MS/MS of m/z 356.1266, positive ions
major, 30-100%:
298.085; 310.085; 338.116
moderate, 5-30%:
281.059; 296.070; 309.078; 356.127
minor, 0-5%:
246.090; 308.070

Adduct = [M+H]+
Neutral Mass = 355.1200
Candidate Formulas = C18H26ClNS2 (-0.6 ppm), C13H18ClF4N5 (+1.8 ppm), C18H18ClN5O (-1.9 ppm); 39 CHNOPSFCl formulas within 5 ppm
Formula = C18H18ClN5O
Groups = alcohol; aniline nitrogen; benzene ring; pyridine; pyrimidine; aryl chloride
Smiles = OCCCNc1cc(-c2ccnc(Nc3cccc(Cl)c3)n2)ccn1
Instrument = Orbitrap ID-X
Collision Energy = NCE 45
